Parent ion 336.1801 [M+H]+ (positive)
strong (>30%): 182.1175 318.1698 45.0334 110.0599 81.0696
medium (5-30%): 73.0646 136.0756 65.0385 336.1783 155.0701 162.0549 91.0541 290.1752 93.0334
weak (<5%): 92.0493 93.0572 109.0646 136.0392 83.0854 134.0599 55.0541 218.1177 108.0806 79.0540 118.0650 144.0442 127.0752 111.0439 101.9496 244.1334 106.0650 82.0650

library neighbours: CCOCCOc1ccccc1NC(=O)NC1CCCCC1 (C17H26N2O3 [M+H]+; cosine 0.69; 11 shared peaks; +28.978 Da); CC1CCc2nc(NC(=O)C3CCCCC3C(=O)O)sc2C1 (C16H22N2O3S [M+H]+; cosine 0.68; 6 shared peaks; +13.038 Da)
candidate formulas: C16H27F2NO2S (-0.7 ppm), C18H25NO5 (-1.3 ppm), C14H21F4N5 (-1.4 ppm), C11H22FN7O4 (+3.3 ppm); 13 CHNOPSFCl formulas within 5 ppm
formula: C18H25NO5
smiles: C1CCCC(C(=O)Nc2cccc(OCCOCC)c2)C1C(=O)O
instrument: Orbitrap ID-X, MSn scans merged into one pseudo-MS2
collision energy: stepped or merged NCE 15/20/40/60
